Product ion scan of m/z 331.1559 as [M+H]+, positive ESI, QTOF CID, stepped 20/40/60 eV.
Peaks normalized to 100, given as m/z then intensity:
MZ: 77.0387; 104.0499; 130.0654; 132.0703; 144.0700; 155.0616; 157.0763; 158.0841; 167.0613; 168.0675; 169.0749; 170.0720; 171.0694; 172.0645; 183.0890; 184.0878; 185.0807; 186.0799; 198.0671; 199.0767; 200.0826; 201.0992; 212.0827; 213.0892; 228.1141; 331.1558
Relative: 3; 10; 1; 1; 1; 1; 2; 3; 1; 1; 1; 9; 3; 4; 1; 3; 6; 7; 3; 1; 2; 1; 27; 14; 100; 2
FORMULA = C20H18N4O
SMILES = CN1CCN(C(=O)c2cnc(-c3ccccc3)nc2)c2ccccc21
